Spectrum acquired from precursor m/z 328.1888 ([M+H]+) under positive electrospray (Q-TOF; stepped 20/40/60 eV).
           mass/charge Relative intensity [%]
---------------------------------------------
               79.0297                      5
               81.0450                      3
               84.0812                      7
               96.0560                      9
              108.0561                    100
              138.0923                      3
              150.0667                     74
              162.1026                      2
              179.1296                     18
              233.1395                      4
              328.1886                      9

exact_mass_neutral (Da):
327.1808
Candidate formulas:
C14H30ClNO5 (+0.8 ppm), C15H25F4NO2 (-1.9 ppm), C16H21N7O (+2.3 ppm), C18H30ClNS (+8.5 ppm), C14H31Cl2N3O (-8.8 ppm); 31 CHNOPSFCl formulas within 10 ppm
Chemical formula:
C16H21N7O
Can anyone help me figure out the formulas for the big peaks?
233.1395 C12H17N4O+, 179.1296 C9H15N4+, 150.0667 C7H8N3O+, 108.0561 C5H6N3+, 96.0560 C4H6N3+, 84.0812 C5H10N+, 81.0450 C4H5N2+, 79.0297 C4H3N2+
Key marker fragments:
84.0812 = tetrahydropyridinium (piperidine type)
Which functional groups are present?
amide; piperidine; pyrimidine
Deduced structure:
O=C(CCNc1ncccn1)N1CCC(Nc2cccnn2)CC1
State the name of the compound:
1-{4-[(pyridazin-3-yl)amino]piperidin-1-yl}-3-[(pyrimidin-2-yl)amino]propan-1-one
